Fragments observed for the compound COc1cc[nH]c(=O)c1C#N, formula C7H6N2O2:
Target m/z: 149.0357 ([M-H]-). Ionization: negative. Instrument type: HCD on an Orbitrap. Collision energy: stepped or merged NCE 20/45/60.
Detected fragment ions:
|MZ|Abund|
|:---|:---|
|41.9980|0.05|
|63.0108|0.09|
|65.9978|0.04|
|89.0139|0.52|
|90.0218|0.03|
|106.0166|0.31|
|134.0119|0.60|
|149.0357|1.00|
